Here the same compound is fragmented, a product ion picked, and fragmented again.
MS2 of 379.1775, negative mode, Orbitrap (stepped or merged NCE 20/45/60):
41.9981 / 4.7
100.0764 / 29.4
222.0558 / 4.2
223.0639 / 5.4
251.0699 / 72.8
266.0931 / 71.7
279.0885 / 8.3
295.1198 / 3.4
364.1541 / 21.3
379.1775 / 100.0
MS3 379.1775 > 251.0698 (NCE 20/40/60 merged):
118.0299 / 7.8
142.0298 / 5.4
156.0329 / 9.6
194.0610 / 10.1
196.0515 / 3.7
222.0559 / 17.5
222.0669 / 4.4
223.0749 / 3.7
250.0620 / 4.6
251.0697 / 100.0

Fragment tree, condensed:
C21H23N4O3- -(C7H14NO)-> C14H9N3O2-
- Give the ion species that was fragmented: [M-H]-
- Molecular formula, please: C21H24N4O3
- Compound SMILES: COc1ccc(-c2cc3nc4c(c(=O)n3[nH]2)CN(C(=O)CC(C)C)CC4)cc1
- What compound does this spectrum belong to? 2-(4-methoxyphenyl)-7-(3-methylbutanoyl)-5,6,7,8-tetrahydropyrazolo[1,5-a]pyrido[4,3-d]pyrimidin-9(1H)-one
